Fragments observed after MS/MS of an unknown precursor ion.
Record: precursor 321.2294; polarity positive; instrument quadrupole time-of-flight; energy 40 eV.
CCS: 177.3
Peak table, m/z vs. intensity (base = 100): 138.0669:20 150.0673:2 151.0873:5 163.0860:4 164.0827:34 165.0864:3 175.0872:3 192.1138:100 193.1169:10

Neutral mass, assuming [M+H]+: 321.2294 - 1.0073 = 320.2221 Da.
formula_candidates=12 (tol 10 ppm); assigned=C17H28N4O2; error=+2.8 ppm; rdbe=6
Explained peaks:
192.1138 C10H14N3O+, loss of C7H15NO
164.0827 C8H10N3O+, loss of C9H19NO
163.0860 C9H11N2O+, loss of C8H18N2O
151.0873 C8H11N2O+, loss of C9H18N2O
138.0669 C6H8N3O+, loss of C11H21NO
For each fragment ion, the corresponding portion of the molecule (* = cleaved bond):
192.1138 *C1CCCN(c2nccn(C)c2=O)C1
Answer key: 3-{3-[(2,6-dimethyloxan-4-yl)amino]piperidin-1-yl}-1-methyl-1,2-dihydropyrazin-2-one (C17H28N4O2); SMILES CC1CC(NC2CCCN(c3nccn(C)c3=O)C2)CC(C)O1
WARNING: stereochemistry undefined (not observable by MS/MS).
